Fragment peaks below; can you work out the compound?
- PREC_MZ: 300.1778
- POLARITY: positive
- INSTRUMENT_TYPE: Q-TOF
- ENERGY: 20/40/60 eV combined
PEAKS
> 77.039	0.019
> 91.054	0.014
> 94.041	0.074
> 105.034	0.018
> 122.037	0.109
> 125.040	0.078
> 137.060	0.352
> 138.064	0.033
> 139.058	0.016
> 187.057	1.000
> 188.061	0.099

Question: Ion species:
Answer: [M+H]+
Question: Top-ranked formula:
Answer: C16H23F2NO2
Question: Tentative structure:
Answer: c1cc(OC)c(OC(F)F)cc1CNCC1CCCCC1
